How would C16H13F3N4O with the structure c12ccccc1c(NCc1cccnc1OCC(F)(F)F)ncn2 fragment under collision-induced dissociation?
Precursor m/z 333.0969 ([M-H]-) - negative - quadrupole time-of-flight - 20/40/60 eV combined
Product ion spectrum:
Intense (above 30% of base peak): 233.083 [C14H9N4-]
Moderate (5-30%): 68.997 [CF3-]; 79.001 [C2HF2O-]; 99.007 [C2H2F3O-]; 136.020 [C7H3FNO-]
Faint (below 5%): 103.030 [C6H3N2-]; 116.013 [C7H2NO-]; 142.041 [C8H4N3-]; 333.098 [C16H12F3N4O-]
